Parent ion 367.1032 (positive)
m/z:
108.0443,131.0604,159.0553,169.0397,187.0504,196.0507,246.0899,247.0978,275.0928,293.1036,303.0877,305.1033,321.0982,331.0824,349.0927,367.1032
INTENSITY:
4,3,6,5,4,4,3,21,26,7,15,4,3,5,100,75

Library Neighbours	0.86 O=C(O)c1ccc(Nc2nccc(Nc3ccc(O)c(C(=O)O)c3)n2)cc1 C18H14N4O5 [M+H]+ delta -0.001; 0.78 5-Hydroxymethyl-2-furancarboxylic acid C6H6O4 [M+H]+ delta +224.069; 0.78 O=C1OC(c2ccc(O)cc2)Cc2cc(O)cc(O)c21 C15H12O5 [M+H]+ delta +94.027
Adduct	[M+H]+
Formula	C18H14N4O5
Smiles	c1(Nc2ccnc(Nc3cccc(C(=O)O)c3)n2)ccc(O)c(C(=O)O)c1
Instrument	Orbitrap ID-X, MSn scans merged into one pseudo-MS2
Collision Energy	stepped or merged NCE 20/30/40/60
